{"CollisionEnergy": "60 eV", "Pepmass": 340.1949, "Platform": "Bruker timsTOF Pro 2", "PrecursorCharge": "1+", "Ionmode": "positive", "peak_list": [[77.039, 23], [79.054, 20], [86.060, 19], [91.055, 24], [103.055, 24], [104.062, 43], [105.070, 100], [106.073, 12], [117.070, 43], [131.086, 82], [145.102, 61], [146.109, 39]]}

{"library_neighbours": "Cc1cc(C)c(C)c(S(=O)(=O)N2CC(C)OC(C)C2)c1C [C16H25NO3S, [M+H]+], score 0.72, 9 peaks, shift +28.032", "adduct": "[M+H]+", "formula": "C18H29NO3S", "precursor_ion": "C18H30NO3S+", "smiles": "O=C(NCCc1ccc(C(C)(C)C)cc1)C(C)S(=O)(=O)CCC"}
